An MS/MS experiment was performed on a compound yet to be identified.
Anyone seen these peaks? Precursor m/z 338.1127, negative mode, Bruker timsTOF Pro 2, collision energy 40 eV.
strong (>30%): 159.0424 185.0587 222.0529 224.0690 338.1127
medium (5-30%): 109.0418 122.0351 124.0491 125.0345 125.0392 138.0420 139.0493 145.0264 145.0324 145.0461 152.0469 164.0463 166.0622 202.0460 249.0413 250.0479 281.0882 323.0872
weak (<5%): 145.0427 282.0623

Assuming [M-H]-, subtracting the adduct gives 338.1127 + 1.0073 = 339.1200 Da for the neutral.
Note: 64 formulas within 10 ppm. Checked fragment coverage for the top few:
C11H14FN9O3 -1.1 ppm, 91%
C16H16F3N3O2 +1.5 ppm, 100%
C14H13N9O2 +2.2 ppm, 92%
C10H21N5O6S -3.8 ppm, 91%
Fragments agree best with C16H16F3N3O2, which has 9 rings plus double bonds and a +1.5 ppm error.
My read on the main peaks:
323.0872 C15H12F3N3O2-, loss of a methyl radical (CH3)
224.0690 C12H9F3N-, loss of C4H6N2O2
222.0529 C12H7F3N-, loss of C4H8N2O2
185.0587 C10H8F3-, loss of C6H7N3O2
159.0424 C8H6F3-, loss of C8H9N3O2
152.0469 C6H6N3O2-, loss of C10H9F3
145.0461 C10H6F-, loss of C6H9F2N3O2
145.0264 C7H4F3-, loss of C9H11N3O2
125.0392 C10H5-, loss of C6H10F3N3O2
Answer: C16H16F3N3O2, Cn1nc(C(=O)N2CC(Cc3cccc(C(F)(F)F)c3)C2)cc1O
